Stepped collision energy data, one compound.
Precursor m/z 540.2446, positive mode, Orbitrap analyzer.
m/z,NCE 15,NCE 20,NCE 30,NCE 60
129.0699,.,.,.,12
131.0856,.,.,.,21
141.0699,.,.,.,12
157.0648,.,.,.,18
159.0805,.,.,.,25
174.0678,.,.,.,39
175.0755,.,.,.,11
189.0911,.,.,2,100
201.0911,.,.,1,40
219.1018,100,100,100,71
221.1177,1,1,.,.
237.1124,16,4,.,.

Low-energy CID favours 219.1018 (C13H15O3+), whereas high-energy CID favours 189.0911 (C12H13O2+).
adduct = [M+NH4]+
fragments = 237.1124 C13H17O4+; 219.1018 C13H15O3+; 201.0911 C13H13O2+; 189.0911 C12H13O2+; 175.0755 C11H11O2+; 174.0678 C11H10O2+; 159.0805 C11H11O+; 157.0648 C11H9O+
formula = C26H34O11
np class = Shikimates and Phenylpropanoids; Lignans
smiles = O1C(CO)C(O)C(O)C(O)C1OCC1C(CO)Cc2cc(OC)c(O)cc2C1c1ccc(O)c(OC)c1
name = Isolariciresinol 9'-O-glucoside
